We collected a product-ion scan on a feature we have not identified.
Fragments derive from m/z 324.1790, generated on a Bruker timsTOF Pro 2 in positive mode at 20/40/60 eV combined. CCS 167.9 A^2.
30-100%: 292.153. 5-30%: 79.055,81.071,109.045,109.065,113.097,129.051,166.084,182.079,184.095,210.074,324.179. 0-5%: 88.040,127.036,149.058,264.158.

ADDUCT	[M+H]+
NEUTRAL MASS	323.1708
FORMULA	C15H24F3NO3
SMILES	COC1(C(=O)N2CCCC(O)(C(F)(F)F)CC2)CCCCC1
